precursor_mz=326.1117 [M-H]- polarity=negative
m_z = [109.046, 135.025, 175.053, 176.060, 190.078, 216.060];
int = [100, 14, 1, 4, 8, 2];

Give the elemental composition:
C18H15F2N3O
Determine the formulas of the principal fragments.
190.078 C10H9FN3-; 135.025 C8H4FO-; 109.046 C7H6F-
Which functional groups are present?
amide; benzene ring; imidazole; aryl fluoride
Please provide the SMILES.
Cn1cnc(-c2ccc(F)cc2)c1NC(=O)Cc1ccc(F)cc1
Instrument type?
Bruker timsTOF Pro 2
Collision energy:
40 eV
Collision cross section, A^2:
175.3
